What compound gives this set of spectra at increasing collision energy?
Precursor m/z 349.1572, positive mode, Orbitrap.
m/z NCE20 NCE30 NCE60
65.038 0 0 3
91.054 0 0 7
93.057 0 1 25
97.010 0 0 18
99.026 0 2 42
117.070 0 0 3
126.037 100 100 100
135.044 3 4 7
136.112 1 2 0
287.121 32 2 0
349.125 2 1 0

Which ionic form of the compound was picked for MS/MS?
[M+H]+
Dominant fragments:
287.121 C16H19N2OS+; 126.037 C6H8NS+; 99.026 C5H7S+; 97.010 C5H5S+
Neutral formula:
C18H24N2O3S
Any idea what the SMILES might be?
O=C(NCCCc1ccccc1)NCC(OCCO)c1cccs1
